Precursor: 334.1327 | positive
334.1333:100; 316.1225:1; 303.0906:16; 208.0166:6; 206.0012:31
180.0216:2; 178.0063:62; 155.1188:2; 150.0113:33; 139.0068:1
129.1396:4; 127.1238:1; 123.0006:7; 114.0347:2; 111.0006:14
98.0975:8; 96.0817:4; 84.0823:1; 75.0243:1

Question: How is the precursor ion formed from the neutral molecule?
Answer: [M+H]+
Question: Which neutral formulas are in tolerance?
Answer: C12H23ClF3N3S (+0.3 ppm), C13H13F2N9 (-2.3 ppm), C17H20ClN3O2 (+3.1 ppm), C11H21F2NO8 (+5.7 ppm), C14H21ClF5N (-8.5 ppm); 57 CHNOPSFCl formulas within 10 ppm
Question: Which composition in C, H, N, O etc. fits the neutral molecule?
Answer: C17H20ClN3O2
Question: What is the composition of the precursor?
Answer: C17H21ClN3O2+
Question: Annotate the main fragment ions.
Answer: 303.0906 C16H16ClN2O2+; 208.0166 C10H7ClNO2+; 206.0012 C10H5ClNO2+; 178.0063 C9H5ClNO+; 150.0113 C8H5ClN+; 111.0006 C6H4Cl+; 98.0975 C6H12N+; 96.0817 C6H10N+
Question: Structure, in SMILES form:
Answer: CNCC1CCCN(C(=O)c2conc2-c2ccc(Cl)cc2)C1
Question: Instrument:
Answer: Bruker timsTOF Pro 2
Question: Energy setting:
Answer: stepped 20/40/60 eV
